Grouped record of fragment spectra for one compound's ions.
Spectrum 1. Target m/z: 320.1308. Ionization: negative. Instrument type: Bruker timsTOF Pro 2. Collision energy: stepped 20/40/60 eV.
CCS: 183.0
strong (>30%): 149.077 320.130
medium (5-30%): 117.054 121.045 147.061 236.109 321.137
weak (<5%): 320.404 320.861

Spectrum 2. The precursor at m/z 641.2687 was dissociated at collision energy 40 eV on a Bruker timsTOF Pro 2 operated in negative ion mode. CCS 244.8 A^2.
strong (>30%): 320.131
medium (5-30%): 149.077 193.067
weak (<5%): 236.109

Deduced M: 321.1381 from 320.1308 as [M-H]-, 321.1380 from 641.2687 as [2M-H]-.
Question: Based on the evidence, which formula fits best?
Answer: C17H20FNO4
Question: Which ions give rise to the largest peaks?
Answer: from the [M-H]- precursor, 236.109 C13H15FNO2-, 149.077 C10H10F-, 147.061 C10H8F-, 121.045 C8H6F-, 117.054 C5H9O3-
Question: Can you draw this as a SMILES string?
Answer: O=C(O)CC1CN(C(=O)C2(c3cccc(F)c3)CCC2)CCO1
